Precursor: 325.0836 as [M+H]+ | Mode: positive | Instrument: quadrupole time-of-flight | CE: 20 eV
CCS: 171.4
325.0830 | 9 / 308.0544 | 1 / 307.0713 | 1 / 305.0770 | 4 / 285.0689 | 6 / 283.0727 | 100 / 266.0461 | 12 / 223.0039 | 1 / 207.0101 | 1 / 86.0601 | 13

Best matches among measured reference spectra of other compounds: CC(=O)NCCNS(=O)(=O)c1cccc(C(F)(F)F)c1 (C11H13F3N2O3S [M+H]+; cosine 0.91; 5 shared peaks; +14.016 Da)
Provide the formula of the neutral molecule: C12H15F3N2O3S
Losses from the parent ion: FH (hydrogen fluoride) to 305.0770; C2H2O (ketene) to 283.0727
Give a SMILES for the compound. CC(=O)NCCNS(=O)(=O)c1ccc(C)c(C(F)(F)F)c1
